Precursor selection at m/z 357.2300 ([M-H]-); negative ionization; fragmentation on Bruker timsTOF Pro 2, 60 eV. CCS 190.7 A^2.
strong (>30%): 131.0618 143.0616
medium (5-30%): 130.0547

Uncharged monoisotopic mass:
358.2369
Possible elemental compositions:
C20H30N4O2 (+1.1 ppm), C17H34ClF3N2 (+2.8 ppm), C18H35N2O3P (-3.5 ppm), C10H31FN10OS (-4.0 ppm), C16H26N10 (+8.6 ppm); 24 CHNOPSFCl formulas within 10 ppm
What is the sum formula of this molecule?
C20H30N4O2
Product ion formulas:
143.0616 C9H7N2-, 131.0618 C8H7N2-, 130.0547 C8H6N2-
Suggested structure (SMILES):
CCC(C)(CNC(=O)CCCc1nc2ccccc2[nH]1)N1CCOCC1
